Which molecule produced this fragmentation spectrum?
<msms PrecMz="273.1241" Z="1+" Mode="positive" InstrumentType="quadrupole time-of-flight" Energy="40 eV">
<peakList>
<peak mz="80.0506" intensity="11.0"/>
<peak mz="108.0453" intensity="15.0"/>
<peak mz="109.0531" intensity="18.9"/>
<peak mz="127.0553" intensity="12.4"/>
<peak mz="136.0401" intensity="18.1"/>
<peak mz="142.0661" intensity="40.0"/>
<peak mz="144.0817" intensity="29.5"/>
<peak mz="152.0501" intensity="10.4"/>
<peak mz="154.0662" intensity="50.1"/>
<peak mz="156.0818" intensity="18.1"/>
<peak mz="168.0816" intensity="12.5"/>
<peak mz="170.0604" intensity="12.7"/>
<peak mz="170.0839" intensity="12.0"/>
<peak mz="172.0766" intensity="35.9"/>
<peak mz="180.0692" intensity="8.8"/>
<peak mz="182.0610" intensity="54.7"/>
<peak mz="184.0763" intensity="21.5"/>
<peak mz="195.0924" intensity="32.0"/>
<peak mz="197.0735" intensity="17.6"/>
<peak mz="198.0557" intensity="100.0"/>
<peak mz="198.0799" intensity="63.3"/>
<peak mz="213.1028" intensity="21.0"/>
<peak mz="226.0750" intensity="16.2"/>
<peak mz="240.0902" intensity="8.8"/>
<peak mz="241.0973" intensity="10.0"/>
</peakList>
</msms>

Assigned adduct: [M+H]+. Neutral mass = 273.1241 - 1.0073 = 272.1168 Da.
Neutral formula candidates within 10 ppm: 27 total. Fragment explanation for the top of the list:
C15H16N2O3 +2.7 ppm, 100%
C9H17N6O2P +6.5 ppm, 100%
C8H13FN8O2 +8.4 ppm, 97%
Coverage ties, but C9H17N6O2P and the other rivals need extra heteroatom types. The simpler C15H16N2O3 is right (+2.7 ppm; RDBE 9).
Fragment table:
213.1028 C13H13N2O+, loss of C2H4O2
198.0799 C12H10N2O+, loss of C3H7O2
198.0557 C12H8NO2+, loss of C3H9NO
197.0735 C12H9N2O+, loss of C3H8O2
195.0924 C13H11N2+, loss of C2H6O3
136.0401 C7H6NO2+, loss of C8H11NO
109.0531 C6H7NO+, loss of C9H10NO2
Portions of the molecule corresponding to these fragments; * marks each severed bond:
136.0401 *C(=O)c1ccn(C)c(=O)c1
109.0531 *c1ccn(C)c(=O)c1
These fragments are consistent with N-[3-(methoxymethyl)phenyl]-1-methyl-2-oxo-1,2-dihydropyridine-4-carboxamide, C15H16N2O3 (COCc1cccc(NC(=O)c2ccn(C)c(=O)c2)c1).
